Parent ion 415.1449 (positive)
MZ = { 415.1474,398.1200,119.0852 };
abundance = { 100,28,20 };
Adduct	[M+H]+
Neutral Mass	414.1378
Candidate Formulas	C17H20F6N2O3 (-0.5 ppm), C16H21F2N6O3P (-1.1 ppm), C15H25F3N4O2S2 (+1.3 ppm), C11H25F3N4O7S (-4.8 ppm); 93 CHNOPSFCl formulas within 5 ppm
Formula	C17H20F6N2O3
Fragments	398.1200 C17H18F6NO3+
Groups	amide; secondary amine; benzene ring; piperidine; trifluoromethyl
Smiles	O=C(NCC1CCCCN1)c1cc(OCC(F)(F)F)ccc1OCC(F)(F)F
Name	flecainide
Instrument	Orbitrap ID-X
Collision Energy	NCE 20
